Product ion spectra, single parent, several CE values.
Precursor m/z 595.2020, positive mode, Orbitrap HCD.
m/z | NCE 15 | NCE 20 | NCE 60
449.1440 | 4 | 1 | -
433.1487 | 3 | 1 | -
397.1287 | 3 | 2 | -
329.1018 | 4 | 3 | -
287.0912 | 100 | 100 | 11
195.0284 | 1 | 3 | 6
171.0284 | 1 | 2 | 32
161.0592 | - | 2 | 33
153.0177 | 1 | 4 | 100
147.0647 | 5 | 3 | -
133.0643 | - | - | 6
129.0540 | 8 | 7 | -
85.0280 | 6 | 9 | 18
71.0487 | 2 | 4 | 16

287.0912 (C16H15O5+) dominates at low energy and 153.0177 (C7H5O4+) at high energy.
1. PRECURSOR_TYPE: [M+H]+
2. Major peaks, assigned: 287.0912 C16H15O5+, 171.0284 C7H7O5+, 161.0592 C10H9O2+, 153.0177 C7H5O4+, 85.0280 C4H5O2+, 71.0487 C4H7O+
3. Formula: C28H34O14
4. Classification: Phenylpropanoids and polyketides / Flavonoids
5. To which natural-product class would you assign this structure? Shikimates and Phenylpropanoids > Flavonoids
6. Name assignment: Poncirin
7. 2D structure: c1(O)cc(OC2OC(CO)C(O)C(O)C2OC2OC(C)C(O)C(O)C2O)cc2c1C(=O)CC(c1ccc(OC)cc1)O2
